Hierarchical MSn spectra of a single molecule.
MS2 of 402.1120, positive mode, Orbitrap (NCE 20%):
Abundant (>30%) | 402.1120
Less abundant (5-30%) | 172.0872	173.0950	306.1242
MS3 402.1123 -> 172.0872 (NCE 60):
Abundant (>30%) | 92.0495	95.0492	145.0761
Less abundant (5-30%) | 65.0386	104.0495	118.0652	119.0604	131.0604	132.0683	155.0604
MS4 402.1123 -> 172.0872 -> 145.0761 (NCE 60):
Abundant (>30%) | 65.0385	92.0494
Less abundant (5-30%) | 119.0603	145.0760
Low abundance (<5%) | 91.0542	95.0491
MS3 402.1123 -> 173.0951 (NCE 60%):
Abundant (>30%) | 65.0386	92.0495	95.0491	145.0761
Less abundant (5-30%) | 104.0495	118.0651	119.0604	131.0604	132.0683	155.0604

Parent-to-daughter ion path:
C19H20N3O5S+ -(C9H10O5S)-> C10H10N3+ -(CHN)-> C9H9N2+
adduct: [M+H]+
formula: C19H19N3O5S
smiles: COC(=O)c1ccc(S(=O)(=O)Nc2cc(C)nn2-c2ccccc2)cc1OC
